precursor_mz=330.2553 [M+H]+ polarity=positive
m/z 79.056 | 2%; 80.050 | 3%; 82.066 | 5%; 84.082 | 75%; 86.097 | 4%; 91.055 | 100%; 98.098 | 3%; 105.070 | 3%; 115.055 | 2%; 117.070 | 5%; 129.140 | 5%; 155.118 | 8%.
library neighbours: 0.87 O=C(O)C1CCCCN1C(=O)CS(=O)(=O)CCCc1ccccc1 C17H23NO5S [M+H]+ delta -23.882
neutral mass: 329.2467
candidate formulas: C17H32FN3O2 (+0.5 ppm), C18H36NO2P (-1.0 ppm), C20H31N3O (+4.0 ppm); 8 CHNOPSFCl formulas within 10 ppm
formula: C20H31N3O
fragments: 155.118 C8H15N2O+; 91.055 C7H7+; 84.082 C5H10N+
smiles: c1cccc(CC2CCCC2NC(=O)N2CCC(CN(C)C)C2)c1
instrument: Bruker timsTOF Pro 2
collision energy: 60 eV
